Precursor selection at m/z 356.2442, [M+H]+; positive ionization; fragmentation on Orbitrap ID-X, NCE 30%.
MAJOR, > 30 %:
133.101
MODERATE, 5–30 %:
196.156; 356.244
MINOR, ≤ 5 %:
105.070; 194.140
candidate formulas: C16H34FNO6 (-0.3 ppm), C20H29N5O (-0.8 ppm), C15H29F4N5 (+2.9 ppm), C19H33NO5 (+3.0 ppm), C17H35F2NO2S (+3.6 ppm); 9 CHNOPSFCl formulas within 5 ppm
formula: C20H29N5O
fragments: 196.156 C9H18N5+, 133.101 C10H13+
smiles: Cc1ccc(C(C)(C)C(=O)N2CCC(c3nc(N(C)C)n[nH]3)CC2)cc1
